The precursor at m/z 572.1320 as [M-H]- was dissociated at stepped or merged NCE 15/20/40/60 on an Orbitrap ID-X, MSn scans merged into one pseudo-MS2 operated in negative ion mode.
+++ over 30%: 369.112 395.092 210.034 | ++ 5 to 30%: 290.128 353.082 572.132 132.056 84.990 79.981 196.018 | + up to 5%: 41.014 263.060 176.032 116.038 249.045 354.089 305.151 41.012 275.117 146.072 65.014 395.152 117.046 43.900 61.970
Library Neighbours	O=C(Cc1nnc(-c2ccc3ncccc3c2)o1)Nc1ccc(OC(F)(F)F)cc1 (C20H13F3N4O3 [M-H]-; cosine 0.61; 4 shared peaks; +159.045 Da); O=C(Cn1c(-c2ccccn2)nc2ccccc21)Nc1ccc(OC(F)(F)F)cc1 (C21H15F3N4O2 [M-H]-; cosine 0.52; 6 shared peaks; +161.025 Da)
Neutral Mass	573.1406
Formula	C25H22F3N7O4S
Smiles	CN(c1ccc(NC(=O)Nc2ccc(OC(F)(F)F)cc2)cc1)c1ccnc(Nc2cccc(S(N)(=O)=O)c2)n1
